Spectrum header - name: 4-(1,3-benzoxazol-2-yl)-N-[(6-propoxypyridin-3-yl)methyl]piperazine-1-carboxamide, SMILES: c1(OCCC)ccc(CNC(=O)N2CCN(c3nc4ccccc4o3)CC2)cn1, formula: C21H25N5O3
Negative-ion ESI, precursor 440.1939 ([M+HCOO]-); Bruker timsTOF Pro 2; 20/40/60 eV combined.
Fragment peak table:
++ (5-30%): 132.033. +++ (above 30% of base peak): 133.041 [C7H5N2O-], 202.098 [C11H12N3O-], 394.187 [C21H24N5O3-].
